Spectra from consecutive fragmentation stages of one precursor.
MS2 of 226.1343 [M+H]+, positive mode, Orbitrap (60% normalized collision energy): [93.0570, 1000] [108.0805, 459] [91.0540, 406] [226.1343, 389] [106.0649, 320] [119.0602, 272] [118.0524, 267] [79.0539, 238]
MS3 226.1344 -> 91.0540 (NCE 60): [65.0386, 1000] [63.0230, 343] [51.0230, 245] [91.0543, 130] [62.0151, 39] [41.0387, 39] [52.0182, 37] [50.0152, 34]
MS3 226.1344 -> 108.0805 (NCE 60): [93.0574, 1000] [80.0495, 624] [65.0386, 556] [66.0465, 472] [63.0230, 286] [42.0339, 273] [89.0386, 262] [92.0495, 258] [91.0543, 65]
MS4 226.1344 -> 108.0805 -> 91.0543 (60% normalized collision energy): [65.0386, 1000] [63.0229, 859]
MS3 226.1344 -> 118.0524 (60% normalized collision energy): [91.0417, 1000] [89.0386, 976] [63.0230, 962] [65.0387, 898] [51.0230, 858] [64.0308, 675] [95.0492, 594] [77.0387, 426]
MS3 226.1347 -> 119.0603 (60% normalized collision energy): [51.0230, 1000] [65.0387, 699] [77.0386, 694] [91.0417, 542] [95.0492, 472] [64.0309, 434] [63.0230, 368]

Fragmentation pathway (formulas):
C14H16N3+ -(C7H10N)-> C7H6N2+
C14H16N3+ -(C7H9N)-> C7H7N2+
1. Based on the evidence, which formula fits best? C14H15N3
2. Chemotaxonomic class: Benzene and substituted derivatives / Aniline and substituted anilines
3. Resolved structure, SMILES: Cc1cc(C2CC2)nc(Nc2ccccc2)n1
4. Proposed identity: Cyprodinil
